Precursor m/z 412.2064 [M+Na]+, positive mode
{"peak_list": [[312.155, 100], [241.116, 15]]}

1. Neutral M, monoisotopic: 389.2175
2. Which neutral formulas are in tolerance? C18H35N3O2S2 (+0.3 ppm), C18H27N7O3 (-0.9 ppm), C15H28FN7O4 (-3.9 ppm); 27 CHNOPSFCl formulas within 5 ppm
3. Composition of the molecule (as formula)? C18H27N7O3
4. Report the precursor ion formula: C18H27N7NaO3+
5. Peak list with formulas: 312.155 C13H19N7NaO+, 241.116 C10H14N6Na+
6. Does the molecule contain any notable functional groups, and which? amide, carbamate, pyrrolidine
7. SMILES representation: CC(NC(=O)OC(C)(C)C)C(=O)NCc1nnc2ccc(N3CCCC3)nn12
8. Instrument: Orbitrap ID-X
9. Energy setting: NCE 60
